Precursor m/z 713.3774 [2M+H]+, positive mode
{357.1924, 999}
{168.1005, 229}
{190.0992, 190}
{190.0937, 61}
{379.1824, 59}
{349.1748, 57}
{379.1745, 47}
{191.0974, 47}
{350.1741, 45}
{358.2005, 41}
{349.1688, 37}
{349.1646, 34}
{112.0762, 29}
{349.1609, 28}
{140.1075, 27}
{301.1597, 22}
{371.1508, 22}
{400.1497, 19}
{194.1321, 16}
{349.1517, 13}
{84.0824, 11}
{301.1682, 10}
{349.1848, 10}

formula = C19H24N4O3
smiles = CCC(=O)N1CCCC(C(=O)N(C)Cc2nc3ccccc3c(=O)[nH]2)C1
instrument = Bruker timsTOF Pro 2
collision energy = 20/40/60 eV combined
ccs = 254.9
